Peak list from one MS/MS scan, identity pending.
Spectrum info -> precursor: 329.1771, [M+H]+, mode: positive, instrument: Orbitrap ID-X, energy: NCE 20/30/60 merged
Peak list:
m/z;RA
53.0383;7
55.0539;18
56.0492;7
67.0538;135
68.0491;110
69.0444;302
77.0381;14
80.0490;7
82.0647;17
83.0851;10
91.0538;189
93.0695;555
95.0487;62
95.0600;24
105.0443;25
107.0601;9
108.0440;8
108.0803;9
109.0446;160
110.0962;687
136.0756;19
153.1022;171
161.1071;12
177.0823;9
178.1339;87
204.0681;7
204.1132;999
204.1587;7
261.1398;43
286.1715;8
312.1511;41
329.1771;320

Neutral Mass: 328.1699
Precursor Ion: C18H22FN4O+
Fragments: 204.1132 C11H14N3O+, 110.0962 C7H12N+, 93.0695 C7H9+, 91.0538 C7H7+, 69.0444 C3H5N2+
Diagnostic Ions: 109.0446 = fluorobenzyl, 91.0538 = benzyl/tropylium
Formula: C18H21FN4O
Rdbe: 10
Smiles: O=C(NCc1ccc(F)cc1)N1C2CCC1CC(n1cccn1)C2
